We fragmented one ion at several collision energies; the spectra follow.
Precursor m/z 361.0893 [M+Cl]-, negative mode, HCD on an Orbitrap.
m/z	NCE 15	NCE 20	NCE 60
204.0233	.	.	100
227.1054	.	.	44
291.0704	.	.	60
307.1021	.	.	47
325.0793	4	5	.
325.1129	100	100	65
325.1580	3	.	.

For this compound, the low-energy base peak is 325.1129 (C17H17N4OS-) and the high-energy base peak is 204.0233 (C9H6N3OS-).
Formula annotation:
C17H18N4OS
Which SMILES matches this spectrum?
Cc1sc(-c2ccn[nH]2)cc1NC(=O)c1cccc(N(C)C)c1
Any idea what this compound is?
3-(DIMETHYLAMINO)-N-[2-METHYL-5-(1H-PYRAZOL-5-YL)THIOPHEN-3-YL]BENZAMIDE
